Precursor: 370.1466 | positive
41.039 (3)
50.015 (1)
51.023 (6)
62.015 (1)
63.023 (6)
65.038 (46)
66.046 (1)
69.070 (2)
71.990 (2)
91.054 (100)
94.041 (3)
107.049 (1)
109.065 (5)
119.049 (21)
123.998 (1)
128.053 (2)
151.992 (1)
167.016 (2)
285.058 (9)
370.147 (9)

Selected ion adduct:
[M+H]+
What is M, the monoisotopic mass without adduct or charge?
369.1399
Proposed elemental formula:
C21H23NO3S
Ion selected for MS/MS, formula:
C21H24NO3S+
Identify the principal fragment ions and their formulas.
119.049 C8H7O+, 91.054 C7H7+, 65.038 C5H5+
Please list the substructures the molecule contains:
ester; methoxy; benzene ring; piperidine
Structure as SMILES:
COc1ccc(C(=S)N2CCCCC2)cc1OC(=O)c1cccc(C)c1
Which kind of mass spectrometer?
Orbitrap ID-X, MSn scans merged into one pseudo-MS2
Energy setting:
stepped or merged NCE 20/40/45/60
